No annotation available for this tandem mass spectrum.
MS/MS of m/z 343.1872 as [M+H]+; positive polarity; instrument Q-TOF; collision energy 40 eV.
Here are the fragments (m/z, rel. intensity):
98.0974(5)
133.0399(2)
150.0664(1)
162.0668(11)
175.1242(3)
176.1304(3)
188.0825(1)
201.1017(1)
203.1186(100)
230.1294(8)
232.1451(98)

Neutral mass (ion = [M+H]+): 343.1872 - 1.0073 = 342.1799 Da.
10 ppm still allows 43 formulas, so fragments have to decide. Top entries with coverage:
C12H23ClN10 +1.0 ppm, 100%
C17H22N6O2 -1.5 ppm, 100%
C14H23FN6O3 -4.8 ppm, 100%
C15H21F3N6 +5.7 ppm, 100%
Both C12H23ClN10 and C17H22N6O2 rationalize the MS/MS pattern to the same extent, and the correct formula is C17H22N6O2 (-1.5 ppm, RDBE 10).
Product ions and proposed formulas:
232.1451 C13H18N3O+, loss of C4H5N3O
230.1294 C13H16N3O+, loss of C4H7N3O
203.1186 C12H15N2O+, loss of C5H8N4O
176.1304 C11H16N2+, loss of C6H7N4O2
175.1242 C11H15N2+, loss of C6H8N4O2
162.0668 C8H8N3O+, loss of C9H15N3O
98.0974 C6H12N+, loss of C11H11N5O2
Which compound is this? 2-{[6-(4-methylpiperidin-1-yl)pyridin-3-yl]formamido}-N-(1H-pyrazol-4-yl)acetamide, C17H22N6O2, SMILES CC1CCN(c2ccc(C(=O)NCC(=O)Nc3cn[nH]c3)cn2)CC1.
